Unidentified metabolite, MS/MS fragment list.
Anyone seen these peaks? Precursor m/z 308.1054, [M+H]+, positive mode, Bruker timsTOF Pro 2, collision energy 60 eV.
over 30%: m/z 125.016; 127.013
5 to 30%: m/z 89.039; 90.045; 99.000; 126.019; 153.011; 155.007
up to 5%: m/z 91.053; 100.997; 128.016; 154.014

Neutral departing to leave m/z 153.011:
C8H13NO2
Characteristic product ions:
125.016 = chlorobenzyl
Based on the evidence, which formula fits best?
C16H18ClNO3
How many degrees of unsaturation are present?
8
Substructures:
carboxylic acid, amide, benzene ring, piperidine, aryl chloride
2D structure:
Cc1cc(Cl)ccc1C(=O)N1CCC2(CC1)CC2C(=O)O
